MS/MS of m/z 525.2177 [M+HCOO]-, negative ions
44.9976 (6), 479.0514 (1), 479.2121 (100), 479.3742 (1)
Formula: C26H32N4O3S
Fragments: 479.2121 C26H31N4O3S-
Neutral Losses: CH2O2 (formic acid from the adduct) to 479.2121
Groups: amide; aniline nitrogen; sulfonamide; benzene ring; indole; pyrrolidine
Smiles: Cc1ccc2[nH]cc(CCNC(=O)c3ccc(N4CCCC4)c(S(=O)(=O)N4CCCC4)c3)c2c1
Name: N-[2-(5-METHYL-1H-INDOL-3-YL)ETHYL]-4-(PYRROLIDIN-1-YL)-3-(PYRROLIDINE-1-SULFONYL)BENZAMIDE
Instrument: Orbitrap ID-X
Collision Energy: NCE 15
